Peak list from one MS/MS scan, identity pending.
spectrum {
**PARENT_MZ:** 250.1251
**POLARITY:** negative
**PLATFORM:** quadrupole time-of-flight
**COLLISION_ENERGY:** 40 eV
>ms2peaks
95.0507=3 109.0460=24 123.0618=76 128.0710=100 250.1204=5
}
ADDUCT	[M-H]-
FORMULA	C14H18FNO2
SMILES	c1c(F)ccc(C)c1CN1CCCCC1C(=O)O
